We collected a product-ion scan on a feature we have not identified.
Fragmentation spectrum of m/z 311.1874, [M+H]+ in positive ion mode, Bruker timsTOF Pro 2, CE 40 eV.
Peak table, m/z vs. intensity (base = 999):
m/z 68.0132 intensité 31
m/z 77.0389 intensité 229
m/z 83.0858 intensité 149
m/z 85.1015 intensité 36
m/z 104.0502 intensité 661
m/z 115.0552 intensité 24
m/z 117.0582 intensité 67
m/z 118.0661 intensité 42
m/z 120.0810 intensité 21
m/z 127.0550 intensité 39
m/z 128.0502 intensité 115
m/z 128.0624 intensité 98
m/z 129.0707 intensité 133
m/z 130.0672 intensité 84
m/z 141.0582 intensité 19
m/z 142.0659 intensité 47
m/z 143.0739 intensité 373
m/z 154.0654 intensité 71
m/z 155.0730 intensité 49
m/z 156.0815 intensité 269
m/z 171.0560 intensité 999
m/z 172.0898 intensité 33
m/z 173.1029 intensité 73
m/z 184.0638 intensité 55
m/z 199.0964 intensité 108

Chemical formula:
C18H22N4O
Identified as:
2,2,3-trimethyl-1-{1-phenyl-1H,4H,5H,6H,7H-[1,2,3]triazolo[4,5-c]pyridin-5-yl}but-3-en-1-one
Predicted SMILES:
C=C(C)C(C)(C)C(=O)N1CCc2c(nnn2-c2ccccc2)C1
